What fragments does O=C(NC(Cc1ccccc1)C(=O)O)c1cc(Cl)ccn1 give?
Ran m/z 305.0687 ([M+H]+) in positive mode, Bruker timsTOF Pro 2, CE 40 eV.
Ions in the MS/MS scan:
259.064	28
241.053	458
214.042	63
139.990	196
130.006	70
111.995	999
103.055	273
77.039	23
Collision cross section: 168.2
